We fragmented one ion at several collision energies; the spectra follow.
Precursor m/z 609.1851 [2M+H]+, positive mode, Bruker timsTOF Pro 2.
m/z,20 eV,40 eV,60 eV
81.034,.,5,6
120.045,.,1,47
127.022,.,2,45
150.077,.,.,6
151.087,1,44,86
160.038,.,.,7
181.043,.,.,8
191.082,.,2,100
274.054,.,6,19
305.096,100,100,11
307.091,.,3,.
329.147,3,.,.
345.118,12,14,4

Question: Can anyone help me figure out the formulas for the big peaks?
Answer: 274.054 C14H12NO3S+; 191.082 C10H11N2O2+; 151.087 C8H11N2O+; 127.022 C6H7OS+; 120.045 C7H6NO+
Question: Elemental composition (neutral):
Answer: C15H16N2O3S
Question: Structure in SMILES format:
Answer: CNC(=O)c1ccc(NC(=O)CSc2ccoc2C)cc1
